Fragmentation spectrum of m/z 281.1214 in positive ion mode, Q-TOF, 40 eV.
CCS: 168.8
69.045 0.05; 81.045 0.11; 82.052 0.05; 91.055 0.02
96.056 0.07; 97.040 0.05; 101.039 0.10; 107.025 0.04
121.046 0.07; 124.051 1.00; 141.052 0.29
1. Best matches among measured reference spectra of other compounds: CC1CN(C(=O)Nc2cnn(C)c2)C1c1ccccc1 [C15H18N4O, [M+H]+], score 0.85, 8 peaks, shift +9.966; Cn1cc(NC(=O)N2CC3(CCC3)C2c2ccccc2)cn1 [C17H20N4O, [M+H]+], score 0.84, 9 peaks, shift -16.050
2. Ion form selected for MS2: [M+H]+
3. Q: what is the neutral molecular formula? C13H14F2N4O
4. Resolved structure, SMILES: CC(NC(=O)Nc1cnn(C)c1)c1ccc(F)c(F)c1
